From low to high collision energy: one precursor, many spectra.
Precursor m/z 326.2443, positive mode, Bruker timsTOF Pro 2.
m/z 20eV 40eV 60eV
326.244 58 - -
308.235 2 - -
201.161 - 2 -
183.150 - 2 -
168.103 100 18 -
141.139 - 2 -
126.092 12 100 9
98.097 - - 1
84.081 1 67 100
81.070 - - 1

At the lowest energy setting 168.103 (C9H14NO2+) is the base peak; at the highest, 84.081 (C5H10N+) is.
The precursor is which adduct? [M+H]+. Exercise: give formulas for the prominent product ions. 168.103 C9H14NO2+, 126.092 C7H12NO+, 84.081 C5H10N+. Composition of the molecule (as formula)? C17H31N3O3. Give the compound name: 2-(1-acetylpiperidin-2-yl)-1-[4-(2-hydroxy-2-methylpropyl)piperazin-1-yl]ethan-1-one. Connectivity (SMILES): CC(=O)N1CCCCC1CC(=O)N1CCN(CC(C)(C)O)CC1.
